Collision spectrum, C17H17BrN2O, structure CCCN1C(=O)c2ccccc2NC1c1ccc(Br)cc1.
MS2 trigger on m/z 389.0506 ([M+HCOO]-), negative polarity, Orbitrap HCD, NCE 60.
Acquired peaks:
44.9976 : 100 | 61.9877 : 15 | 78.9182 : 58 "Br-" | 145.0399 : 93
